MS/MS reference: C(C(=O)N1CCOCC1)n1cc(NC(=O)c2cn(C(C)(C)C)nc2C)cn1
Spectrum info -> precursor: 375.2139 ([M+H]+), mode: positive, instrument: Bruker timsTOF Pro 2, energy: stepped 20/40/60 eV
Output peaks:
**strong (> 30 %)** 109.0401 [C5H5N2O+],319.1522 [C14H19N6O3+]
**medium (5–30 %)** 96.0560 [C4H6N3+],100.0761 [C5H10NO+],176.0708,204.0882 [C9H10N5O+],375.2145 [C18H27N6O3+]
**weak (≤ 5 %)** 211.1193 [C9H15N4O2+]
